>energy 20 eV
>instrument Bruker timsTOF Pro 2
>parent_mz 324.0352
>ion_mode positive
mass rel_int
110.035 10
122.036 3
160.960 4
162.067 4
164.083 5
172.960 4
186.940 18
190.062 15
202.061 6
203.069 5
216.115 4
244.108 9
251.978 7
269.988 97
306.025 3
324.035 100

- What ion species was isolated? [M+H]+
- Give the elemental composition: C13H14BrN3O2
- What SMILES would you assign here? Cc1oc(Br)cc1C(=O)Nc1ccnn1C1CCC1
